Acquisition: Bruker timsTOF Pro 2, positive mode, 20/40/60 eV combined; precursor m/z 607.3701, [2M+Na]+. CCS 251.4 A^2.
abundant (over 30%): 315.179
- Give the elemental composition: C15H24N4O2
- Unsaturation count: 6
